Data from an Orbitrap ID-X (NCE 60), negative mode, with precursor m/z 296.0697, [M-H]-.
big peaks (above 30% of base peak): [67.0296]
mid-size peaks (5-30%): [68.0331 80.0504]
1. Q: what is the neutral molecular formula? C14H16ClNO4
2. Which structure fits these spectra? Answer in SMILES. COC1CCN(C(=O)c2ccc(C(=O)O)cc2Cl)CC1
